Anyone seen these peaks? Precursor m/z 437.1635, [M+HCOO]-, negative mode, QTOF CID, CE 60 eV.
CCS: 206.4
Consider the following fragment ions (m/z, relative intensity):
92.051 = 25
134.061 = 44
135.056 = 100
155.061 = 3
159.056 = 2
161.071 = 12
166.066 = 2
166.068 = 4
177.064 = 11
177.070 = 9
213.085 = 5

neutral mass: 392.1649
precursor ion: C23H22FN4O4-
formula: C22H21FN4O2
smiles: CC(=O)Nc1cccc(C(=O)NC2CCCc3c2cnn3-c2ccccc2F)c1
